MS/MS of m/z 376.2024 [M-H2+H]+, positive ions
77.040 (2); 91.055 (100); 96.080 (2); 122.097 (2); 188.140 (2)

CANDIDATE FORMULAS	C23H27N3O2 (+1.2 ppm), C15H28F5N3O2 (+1.6 ppm), C21H32NO3P (-3.2 ppm), C16H24FN9O (+5.3 ppm); 44 CHNOPSFCl formulas within 10 ppm
FORMULA	C23H27N3O2
FRAGMENTS	91.055 C7H7+
DIAGNOSTIC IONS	91.055 = benzyl/tropylium, 77.040 = phenyl
SMILES	CC1(C(=O)Nc2ccc3c(c2)CCC(=O)N3)CCN(Cc2ccccc2)CC1
INSTRUMENT	Bruker timsTOF Pro 2
COLLISION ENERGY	60 eV
CCS	206.1
